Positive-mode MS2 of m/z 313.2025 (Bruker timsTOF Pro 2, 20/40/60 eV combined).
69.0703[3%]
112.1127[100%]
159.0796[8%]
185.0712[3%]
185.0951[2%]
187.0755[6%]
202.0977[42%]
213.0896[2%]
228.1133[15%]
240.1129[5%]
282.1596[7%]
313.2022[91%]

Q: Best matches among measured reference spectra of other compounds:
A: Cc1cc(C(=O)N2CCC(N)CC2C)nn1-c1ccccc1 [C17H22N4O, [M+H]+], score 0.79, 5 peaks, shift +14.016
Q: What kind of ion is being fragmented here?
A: [M+H]+
Q: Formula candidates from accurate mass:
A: C18H24N4O (+0.7 ppm), C15H25FN4O2 (-3.0 ppm), C16H29N2O2P (-4.6 ppm), C8H25FN10S (-5.2 ppm), C15H30F2O2S (+5.7 ppm); 21 CHNOPSFCl formulas within 10 ppm
Q: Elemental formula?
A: C18H24N4O
Q: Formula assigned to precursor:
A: C18H25N4O+
Q: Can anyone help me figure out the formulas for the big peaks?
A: 282.1596 C17H20N3O+, 240.1129 C14H14N3O+, 228.1133 C13H14N3O+, 202.0977 C11H12N3O+, 187.0755 C10H9N3O+, 185.0712 C11H9N2O+, 112.1127 C7H14N+
Q: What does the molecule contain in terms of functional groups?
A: methoxy, tertiary amine, benzene ring, piperidine, pyrimidine
Q: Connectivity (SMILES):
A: COc1ccc(-c2ccnc(NC3CCN(C)C(C)C3)n2)cc1
Q: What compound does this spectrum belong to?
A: N-(1,2-dimethylpiperidin-4-yl)-4-(4-methoxyphenyl)pyrimidin-2-amine
